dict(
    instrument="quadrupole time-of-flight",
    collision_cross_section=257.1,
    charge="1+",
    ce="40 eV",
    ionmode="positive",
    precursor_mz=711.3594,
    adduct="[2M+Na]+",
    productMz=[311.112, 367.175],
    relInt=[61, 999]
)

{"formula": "C18H24N4O3", "fragments": "367.175 C18H24N4NaO3+, 311.112 C14H16N4NaO3+", "smiles": "CN(C)C(=O)COc1cccc(C(=O)Nc2ccn(C(C)(C)C)n2)c1"}
